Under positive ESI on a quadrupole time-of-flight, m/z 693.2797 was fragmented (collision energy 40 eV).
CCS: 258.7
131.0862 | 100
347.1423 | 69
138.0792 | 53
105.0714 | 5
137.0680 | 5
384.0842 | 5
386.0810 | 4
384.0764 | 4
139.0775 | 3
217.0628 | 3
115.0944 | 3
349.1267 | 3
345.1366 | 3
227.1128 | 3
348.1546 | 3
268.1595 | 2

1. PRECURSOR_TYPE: [2M+H]+
2. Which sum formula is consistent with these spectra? C18H22N2O3S
3. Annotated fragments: 347.1423 C18H23N2O3S+; 138.0792 C7H10N2O+; 131.0862 C10H11+
4. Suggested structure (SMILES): COc1cc(NC2CC(c3ccccc3)C2)ccc1NS(C)(=O)=O
5. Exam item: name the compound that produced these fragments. N-{2-methoxy-4-[(3-phenylcyclobutyl)amino]phenyl}methanesulfonamide
